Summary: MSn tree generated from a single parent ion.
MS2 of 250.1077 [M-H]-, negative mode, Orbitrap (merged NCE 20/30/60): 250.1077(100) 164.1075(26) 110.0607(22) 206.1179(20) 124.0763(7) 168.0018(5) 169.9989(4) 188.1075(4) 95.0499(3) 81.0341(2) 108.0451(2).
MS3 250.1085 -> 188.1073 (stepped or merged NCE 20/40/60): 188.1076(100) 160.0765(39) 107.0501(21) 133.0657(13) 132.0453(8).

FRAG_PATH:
C13H16NO4- -(CH2O3)-> C12H14NO-
Provide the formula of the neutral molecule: C13H17NO4
Inferred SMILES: Cc1cc(C)c(C(=O)N2CCCCC2C(=O)O)o1
